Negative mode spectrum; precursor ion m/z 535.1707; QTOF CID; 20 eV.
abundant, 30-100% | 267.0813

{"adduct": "[2M-H]-", "formula": "C12H16N2O3S"}
